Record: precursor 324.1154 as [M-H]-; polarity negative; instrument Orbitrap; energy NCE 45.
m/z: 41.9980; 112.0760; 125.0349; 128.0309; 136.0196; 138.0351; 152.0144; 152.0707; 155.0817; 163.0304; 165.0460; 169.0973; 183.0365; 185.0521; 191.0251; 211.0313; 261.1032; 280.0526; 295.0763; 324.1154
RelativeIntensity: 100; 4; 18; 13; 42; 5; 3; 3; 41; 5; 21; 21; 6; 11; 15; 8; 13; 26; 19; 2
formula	C15H17F2N3O3
smiles	CCC1(CC)NC(=O)N(CC(=O)Nc2ccc(F)cc2F)C1=O
